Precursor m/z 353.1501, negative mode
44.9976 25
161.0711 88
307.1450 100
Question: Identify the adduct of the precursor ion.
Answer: [M+HCOO]-
Question: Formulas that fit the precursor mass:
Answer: C11H21F5N2O2 (-1.4 ppm), C19H20N2O2 (-1.9 ppm), C14H23F3N2S (-4.9 ppm); 13 CHNOPSFCl formulas within 5 ppm
Question: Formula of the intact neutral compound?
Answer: C19H20N2O2
Question: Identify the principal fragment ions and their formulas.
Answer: 307.1450 C19H19N2O2-
Question: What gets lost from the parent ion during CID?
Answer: CH2O2 (formic acid from the adduct) to 307.1450
Question: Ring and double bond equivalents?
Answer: 11
Question: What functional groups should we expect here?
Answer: amide; lactam; benzene ring
Question: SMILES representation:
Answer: O=C(CCCc1ccccc1)Nc1ccc2c(c1)CCC(=O)N2
Question: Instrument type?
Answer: Orbitrap ID-X
Question: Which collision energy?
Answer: NCE 15/20/60 merged
